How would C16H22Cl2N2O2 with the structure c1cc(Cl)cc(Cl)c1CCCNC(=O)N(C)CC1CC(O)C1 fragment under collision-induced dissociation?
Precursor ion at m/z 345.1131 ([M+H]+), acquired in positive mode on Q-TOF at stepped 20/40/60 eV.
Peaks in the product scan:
- Large (above 30% of base peak): 98.096 [C6H12N+]	116.107 [C6H14NO+]	345.114 [C16H23Cl2N2O2+]
- Medium (5-30%): 67.054 [C5H7+]	142.086 [C7H12NO2+]	158.977 [C7H5Cl2+]	327.103 [C16H21Cl2N2O+]
- Small (below 5%): 65.038 [C5H5+]	68.049 [C4H6N+]	82.065 [C5H8N+]	83.072 [C5H9N+]	88.039
